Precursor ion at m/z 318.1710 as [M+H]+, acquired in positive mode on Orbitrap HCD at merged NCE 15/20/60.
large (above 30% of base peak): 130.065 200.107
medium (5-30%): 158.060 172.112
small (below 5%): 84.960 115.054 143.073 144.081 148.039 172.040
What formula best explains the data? C18H23NO4
What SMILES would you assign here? CCCN1C(=O)C(O)(C2COC(C)(C)CC2=O)c2ccccc21
